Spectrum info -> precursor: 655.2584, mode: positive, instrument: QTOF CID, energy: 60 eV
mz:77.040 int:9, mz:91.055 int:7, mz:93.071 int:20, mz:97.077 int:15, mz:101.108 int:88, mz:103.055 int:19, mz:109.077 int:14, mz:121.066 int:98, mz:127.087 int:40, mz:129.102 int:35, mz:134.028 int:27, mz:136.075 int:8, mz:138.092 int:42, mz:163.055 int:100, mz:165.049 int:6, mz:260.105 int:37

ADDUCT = [2M+H]+
FORMULA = C14H21N3O4S
SMILES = C1CCN(S(=O)(=O)N2CCNC(=O)C2CC)C1c1ccco1
